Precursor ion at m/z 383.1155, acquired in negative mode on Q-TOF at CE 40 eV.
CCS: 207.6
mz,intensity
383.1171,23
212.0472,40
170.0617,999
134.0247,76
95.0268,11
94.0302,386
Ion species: [M-H]-. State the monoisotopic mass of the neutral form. 384.1222. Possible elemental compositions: C22H16N4O3 (+1.4 ppm), C17H17ClN8O (+3.6 ppm), C13H21F5O7 (+5.3 ppm), C10H24Cl2F2N6O3 (-7.1 ppm); 140 CHNOPSFCl formulas within 10 ppm. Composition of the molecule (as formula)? C22H16N4O3. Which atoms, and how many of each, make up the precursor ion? C22H15N4O3-. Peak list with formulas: 212.0472 C11H6N3O2-; 170.0617 C11H8NO-; 134.0247 C7H4NO2-; 94.0302 C5H4NO-. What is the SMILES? O=C(Nc1ccc(Oc2ncccn2)cc1)c1ccc(Oc2ccncc2)cc1.
